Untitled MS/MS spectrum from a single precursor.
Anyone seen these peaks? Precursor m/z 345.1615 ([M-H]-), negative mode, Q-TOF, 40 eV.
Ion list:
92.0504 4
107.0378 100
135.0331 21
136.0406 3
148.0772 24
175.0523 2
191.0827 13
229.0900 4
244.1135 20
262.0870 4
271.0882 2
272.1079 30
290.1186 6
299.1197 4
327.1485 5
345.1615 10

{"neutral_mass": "346.1681", "precursor_ion": "C22H21N2O2-", "fragments": "191.0827 C10H11N2O2-; 135.0331 C7H5NO2-; 107.0378 C6H5NO-", "formula": "C22H22N2O2", "rdbe": "13", "groups": "amide, benzene ring, pyridine", "smiles": "Cc1cc(=O)c(C(=O)N(C2CC2)C(C)c2ccc3ccccc3c2)c[nH]1", "name": "N-cyclopropyl-6-methyl-N-[1-(naphthalen-2-yl)ethyl]-4-oxo-1,4-dihydropyridine-3-carboxamide"}
